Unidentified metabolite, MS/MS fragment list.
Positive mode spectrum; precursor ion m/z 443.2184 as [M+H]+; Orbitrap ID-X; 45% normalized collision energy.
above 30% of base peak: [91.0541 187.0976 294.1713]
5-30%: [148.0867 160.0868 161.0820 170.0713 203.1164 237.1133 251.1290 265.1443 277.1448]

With [M+H]+ as the ion type, we get M = 443.2184 - 1.0073 = 442.2111.
Mass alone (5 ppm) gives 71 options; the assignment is C25H26N6O2, error -1.4 ppm, RDBE 16.
Fragment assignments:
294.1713 C17H20N5+, loss of C8H7NO2
251.1290 C15H15N4+, loss of C10H12N2O2
187.0976 C10H11N4+, loss of C15H16N2O2
160.0868 C9H10N3+, loss of C16H17N3O2
91.0541 C7H7+, loss of C18H20N6O2; benzyl/tropylium
Substructure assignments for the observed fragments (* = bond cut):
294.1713 *N1CCC2(C1)Nc1cccnc1N=C2NCc1ccccc1
187.0976 *C1=Nc2ncccc2NC12CCN(*)C2
91.0541 *Cc1ccccc1
Chemotaxonomic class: Benzene and substituted derivatives
Structure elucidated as c1ccc2c(n1)N=C(NCc1ccccc1)C1(CCN(C(=O)Nc3ccc(OC)cc3)C1)N2; its formula is C25H26N6O2.
Stereoisomers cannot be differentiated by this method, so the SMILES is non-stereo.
